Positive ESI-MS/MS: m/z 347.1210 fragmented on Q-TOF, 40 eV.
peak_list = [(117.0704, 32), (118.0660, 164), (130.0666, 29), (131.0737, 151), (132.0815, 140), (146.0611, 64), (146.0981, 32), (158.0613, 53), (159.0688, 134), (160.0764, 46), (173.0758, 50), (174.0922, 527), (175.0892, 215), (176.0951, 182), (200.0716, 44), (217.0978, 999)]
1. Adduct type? [M+H]+
2. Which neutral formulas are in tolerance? C13H22N4O3S2 (+1.1 ppm), C18H16F2N2O3 (+2.4 ppm), C8H23ClN8OS2 (+3.6 ppm), C13H16F6N2O2 (+6.1 ppm); 87 CHNOPSFCl formulas within 10 ppm
3. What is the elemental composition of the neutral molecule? C18H16F2N2O3
4. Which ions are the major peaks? 117.0704 C9H9+
5. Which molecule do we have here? 1-[2-(2,4-difluorophenoxy)acetyl]-1,2,3,4-tetrahydroquinoline-5-carboxamide
6. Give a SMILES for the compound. C1CCc2c(C(N)=O)cccc2N1C(=O)COc1ccc(F)cc1F
